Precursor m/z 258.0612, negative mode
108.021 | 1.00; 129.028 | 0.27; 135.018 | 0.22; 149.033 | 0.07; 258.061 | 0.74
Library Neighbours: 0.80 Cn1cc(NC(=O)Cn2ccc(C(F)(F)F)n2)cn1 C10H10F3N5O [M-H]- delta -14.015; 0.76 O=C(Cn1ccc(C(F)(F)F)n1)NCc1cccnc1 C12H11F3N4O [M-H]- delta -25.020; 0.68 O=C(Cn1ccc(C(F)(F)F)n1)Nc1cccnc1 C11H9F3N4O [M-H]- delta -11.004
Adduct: [M-H]-
Neutral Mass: 259.0681
Formula: C9H8F3N5O
Smiles: O=C(Cn1ccc(C(F)(F)F)n1)Nc1cn[nH]c1
Instrument: Bruker timsTOF Pro 2
Collision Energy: 20 eV
Ccs: 151.8
